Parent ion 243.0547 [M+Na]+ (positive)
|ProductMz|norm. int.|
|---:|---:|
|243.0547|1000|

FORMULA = C11H9FN2O2
RDBE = 8
INSTRUMENT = Orbitrap ID-X
COLLISION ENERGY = 20% (normalized)
